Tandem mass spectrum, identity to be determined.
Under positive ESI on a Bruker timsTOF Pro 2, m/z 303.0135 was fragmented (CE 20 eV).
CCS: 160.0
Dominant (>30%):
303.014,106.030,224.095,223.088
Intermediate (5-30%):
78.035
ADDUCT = [M+H]+
FORMULA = C14H11BrN2O
SMILES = O=C(c1ccccn1)N1CCc2ccc(Br)cc21
NAME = 6-bromo-1-(pyridine-2-carbonyl)-2,3-dihydro-1H-indole
